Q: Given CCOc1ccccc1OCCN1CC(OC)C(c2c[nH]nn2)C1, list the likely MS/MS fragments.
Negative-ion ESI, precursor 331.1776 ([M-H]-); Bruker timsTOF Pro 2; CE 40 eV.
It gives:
108.022	61	C4H2N3O-
109.030	100	C6H5O2-
134.071	2	C7H8N3-
137.060	11	C8H9O2-
